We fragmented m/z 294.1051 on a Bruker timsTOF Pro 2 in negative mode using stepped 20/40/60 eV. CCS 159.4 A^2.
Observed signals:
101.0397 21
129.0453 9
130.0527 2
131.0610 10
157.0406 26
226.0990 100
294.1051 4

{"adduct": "[M-H]-", "precursor_ion": "C14H14F2N3O2-", "fragments": "226.0990 C13H12N3O-; 157.0406 C9H5N2O-; 131.0610 C8H7N2-; 129.0453 C8H5N2-", "formula": "C14H15F2N3O2", "groups": "amide; benzene ring; pyrrolidine; pyrazole", "smiles": "O=C(Cc1n[nH]c2ccccc12)N1CCC(OC(F)F)C1", "name": "1-[(3S)-3-(difluoromethoxy)pyrrolidin-1-yl]-2-(1H-indazol-3-yl)ethan-1-one"}
